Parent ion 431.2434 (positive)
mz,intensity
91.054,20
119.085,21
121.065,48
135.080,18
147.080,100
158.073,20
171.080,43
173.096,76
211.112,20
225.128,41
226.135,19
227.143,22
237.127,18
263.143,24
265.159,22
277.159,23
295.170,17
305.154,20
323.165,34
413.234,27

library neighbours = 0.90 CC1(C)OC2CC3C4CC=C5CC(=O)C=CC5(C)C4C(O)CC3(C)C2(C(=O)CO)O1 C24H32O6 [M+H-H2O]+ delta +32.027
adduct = [M+H]+
formula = C25H34O6
class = Steroids and steroid derivatives / Hydroxysteroids
smiles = C1CC2=CC(=O)C=CC2(C)C2C(O)CC3(C)C(CC4OC(CCC)OC43C(=O)CO)C12
name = budesonide
instrument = Orbitrap ID-X
collision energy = stepped or merged NCE 20/30/60
